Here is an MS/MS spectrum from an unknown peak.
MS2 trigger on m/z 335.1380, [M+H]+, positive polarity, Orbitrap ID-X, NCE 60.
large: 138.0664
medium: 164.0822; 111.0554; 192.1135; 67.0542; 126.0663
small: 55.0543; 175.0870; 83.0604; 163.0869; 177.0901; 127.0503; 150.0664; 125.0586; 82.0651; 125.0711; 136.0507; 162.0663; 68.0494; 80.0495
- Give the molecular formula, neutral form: C15H19ClN6O
- What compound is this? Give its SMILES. c1nc(N(C)C2CCN(c3nccn(C)c3=O)CC2)ncc1Cl
